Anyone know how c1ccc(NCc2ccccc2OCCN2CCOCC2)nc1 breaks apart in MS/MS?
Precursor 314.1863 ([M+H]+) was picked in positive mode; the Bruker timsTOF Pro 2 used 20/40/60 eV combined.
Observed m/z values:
mz,intensity,formula
70.0654,68,C4H8N+
84.0809,91,C5H10N+
85.0522,82,C4H7NO+
91.0544,69,C7H7+
112.0760,299,C6H10NO+
114.0917,894,C6H12NO+
135.0810,43,C9H11O+
220.1339,999,C13H18NO2+
314.1869,279,C18H24N3O2+
Ion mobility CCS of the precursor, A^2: 168.8
